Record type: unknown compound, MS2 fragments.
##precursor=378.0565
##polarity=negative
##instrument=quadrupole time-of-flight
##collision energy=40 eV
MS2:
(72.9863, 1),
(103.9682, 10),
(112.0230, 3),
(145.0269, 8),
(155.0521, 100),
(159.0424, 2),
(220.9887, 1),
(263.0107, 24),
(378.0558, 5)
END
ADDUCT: [M-H]-
FORMULA: C14H16F3N3O2S2
SMILES: CC(C)(C)c1nnc(NS(=O)(=O)Cc2ccccc2C(F)(F)F)s1
